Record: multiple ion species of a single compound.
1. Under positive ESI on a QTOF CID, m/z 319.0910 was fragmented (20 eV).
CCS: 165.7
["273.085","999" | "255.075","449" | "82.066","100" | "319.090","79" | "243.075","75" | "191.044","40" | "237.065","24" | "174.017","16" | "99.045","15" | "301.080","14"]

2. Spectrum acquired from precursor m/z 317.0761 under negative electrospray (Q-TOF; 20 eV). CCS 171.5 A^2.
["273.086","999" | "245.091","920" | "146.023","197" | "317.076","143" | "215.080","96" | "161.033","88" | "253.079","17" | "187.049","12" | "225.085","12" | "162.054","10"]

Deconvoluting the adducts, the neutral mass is 318.0837 from 319.0910 as [M+H]+, 318.0834 from 317.0761 as [M-H]-.
{"formula": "C13H13F3N2O4", "fragments": "from the [M+H]+ precursor, 273.085 C12H12F3N2O2+, 255.075 C12H10F3N2O+, 243.075 C11H10F3N2O+, 191.044 C7H6F3N2O+, 82.066 C5H8N+", "smiles": "O1CCC(NC(=O)c2ccc(C(F)(F)F)cn2)(C(=O)O)CC1"}
